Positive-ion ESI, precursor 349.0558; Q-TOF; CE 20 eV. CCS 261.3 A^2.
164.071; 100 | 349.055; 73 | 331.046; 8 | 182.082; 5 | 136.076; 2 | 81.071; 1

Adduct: [M+H]+
Formula: C16H17BrN2O2
Fragments: 331.046 C16H16BrN2O+; 164.071 C9H10NO2+
Smiles: Cc1cc(Br)ccc1NC(=O)c1coc(C2CCCC2)n1
